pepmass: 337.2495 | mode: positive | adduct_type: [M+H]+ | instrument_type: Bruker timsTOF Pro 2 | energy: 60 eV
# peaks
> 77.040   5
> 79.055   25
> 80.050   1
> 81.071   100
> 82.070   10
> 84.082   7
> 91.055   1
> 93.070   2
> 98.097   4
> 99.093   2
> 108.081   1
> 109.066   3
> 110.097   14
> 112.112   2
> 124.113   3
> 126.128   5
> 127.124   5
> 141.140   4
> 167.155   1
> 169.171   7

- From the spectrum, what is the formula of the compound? C19H32N2O3
- Identify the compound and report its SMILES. COC(=O)C1CCC(C(=O)N2CCC3CCC(C2)N3C(C)C)CC1
